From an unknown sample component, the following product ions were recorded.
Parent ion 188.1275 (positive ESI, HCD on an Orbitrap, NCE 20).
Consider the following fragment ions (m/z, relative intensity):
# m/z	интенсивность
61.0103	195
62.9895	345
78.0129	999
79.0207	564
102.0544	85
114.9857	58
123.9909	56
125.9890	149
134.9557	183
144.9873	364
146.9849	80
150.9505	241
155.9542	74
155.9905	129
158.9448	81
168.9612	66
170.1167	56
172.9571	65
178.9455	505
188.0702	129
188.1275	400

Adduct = [M+H-H2O]+
Fragments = 170.1167 C9H16NO2+; 102.0544 C4H8NO2+
Neutral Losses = H2O (water) to 170.1167
Formula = C9H19NO4
Rdbe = 1
Smiles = CC(C)(CO)C(O)C(=O)NCCCO
